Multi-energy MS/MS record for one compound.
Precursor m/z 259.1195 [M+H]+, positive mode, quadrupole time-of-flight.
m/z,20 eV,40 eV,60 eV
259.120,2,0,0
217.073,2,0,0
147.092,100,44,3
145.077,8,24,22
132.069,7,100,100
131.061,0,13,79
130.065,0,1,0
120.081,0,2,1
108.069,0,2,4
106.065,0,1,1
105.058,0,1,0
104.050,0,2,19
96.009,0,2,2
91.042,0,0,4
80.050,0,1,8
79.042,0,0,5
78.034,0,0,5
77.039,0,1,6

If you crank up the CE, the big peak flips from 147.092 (C9H11N2+) to 132.069 (C8H8N2+).
FRAGMENTS	147.092 C9H11N2+, 145.077 C9H9N2+, 132.069 C8H8N2+, 131.061 C8H7N2+, 104.050 C7H6N+
FORMULA	C13H14N4O2
SMILES	Cc1ccnc(C(NC(=O)c2ccon2)C2CC2)n1
NAME	N-[cyclopropyl(4-methylpyrimidin-2-yl)methyl]-1,2-oxazole-3-carboxamide
